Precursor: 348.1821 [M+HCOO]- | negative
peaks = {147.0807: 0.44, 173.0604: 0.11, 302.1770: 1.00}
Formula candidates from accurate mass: C18H25NO3 (+1.5 ppm), C13H26ClN5O (+4.3 ppm), C13H25F4NO2 (+5.8 ppm), C11H22FN7O2 (+6.6 ppm); 12 CHNOPSFCl formulas within 10 ppm. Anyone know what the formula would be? C18H25NO3. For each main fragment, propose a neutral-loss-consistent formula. 302.1770 C18H24NO3-; 173.0604 C11H9O2-; 147.0807 C10H11O-. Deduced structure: O=C(CC1CCOc2ccccc21)NCC1(O)CCCCC1. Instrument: Bruker timsTOF Pro 2. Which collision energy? stepped 20/40/60 eV. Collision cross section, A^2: 185.8.
